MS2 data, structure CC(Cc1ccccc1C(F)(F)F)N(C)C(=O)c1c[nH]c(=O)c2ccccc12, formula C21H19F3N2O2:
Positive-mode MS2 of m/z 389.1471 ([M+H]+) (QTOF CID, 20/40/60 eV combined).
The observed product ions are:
389.1478 100 (C21H20F3N2O2+); 369.1411 9 (C21H19F2N2O2+); 203.0823 13 (C11H11N2O2+); 185.0711 2 (C11H9N2O+); 178.1031 26 (C11H13FN+); 172.0398 67 (C10H6NO2+); 167.0667 2 (C10H9F2+); 159.0422 23 (C8H6F3+); 158.0969 2 (C11H12N+); 147.0614 10; 146.0596 12 (C9H8NO+); 145.0522 6 (C9H7NO+); 144.0450 12; 128.0499 10 (C9H6N+); 109.0454 3; 89.0393 5
